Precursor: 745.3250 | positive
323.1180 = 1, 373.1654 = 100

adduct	[2M+H]+
neutral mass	372.1586
formula	C22H20N4O2
smiles	c1(-c2cccc(NC(=O)Cc3cccc4ccc(OC)cc34)c2)n[nH]c(C)n1
instrument	Bruker timsTOF Pro 2
collision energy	20 eV
ccs	262.6
